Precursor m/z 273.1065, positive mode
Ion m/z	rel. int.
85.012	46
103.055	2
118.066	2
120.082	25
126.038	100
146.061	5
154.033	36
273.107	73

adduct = [M+H]+
candidate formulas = C10H19F2O4P (+1.2 ppm), C15H16N2OS (+3.3 ppm), C13H18FO3P (+5.4 ppm); 29 CHNOPSFCl formulas within 10 ppm
formula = C15H16N2OS
precursor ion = C15H17N2OS+
smiles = Cc1nc(CC(=O)N2CCc3ccccc32)c(C)s1
instrument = Bruker timsTOF Pro 2
collision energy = stepped 20/40/60 eV
ccs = 164.0
